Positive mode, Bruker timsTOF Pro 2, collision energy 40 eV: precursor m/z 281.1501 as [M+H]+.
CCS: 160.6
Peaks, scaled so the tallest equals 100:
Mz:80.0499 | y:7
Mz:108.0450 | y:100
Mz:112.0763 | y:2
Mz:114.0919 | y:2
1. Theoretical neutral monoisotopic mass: 280.1423
2. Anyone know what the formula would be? C14H20N2O4
3. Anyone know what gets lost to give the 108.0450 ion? C8H15NO3
4. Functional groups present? carboxylic acid; amide
5. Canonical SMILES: Cn1cccc1C(=O)N(CCC(=O)O)CC1CCCO1
6. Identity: 3-[1-(1-methyl-1H-pyrrol-2-yl)-N-[(oxolan-2-yl)methyl]formamido]propanoic acid
